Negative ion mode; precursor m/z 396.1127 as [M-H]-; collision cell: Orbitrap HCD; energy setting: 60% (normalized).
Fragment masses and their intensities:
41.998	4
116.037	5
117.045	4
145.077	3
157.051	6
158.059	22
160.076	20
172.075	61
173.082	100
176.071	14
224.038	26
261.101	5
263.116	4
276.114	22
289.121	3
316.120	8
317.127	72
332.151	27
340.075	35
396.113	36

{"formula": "C19H19N5O3S", "smiles": "Cn1cnnc1-c1ccc(NS(=O)(=O)c2ccc(N3CCCC3=O)cc2)cc1"}
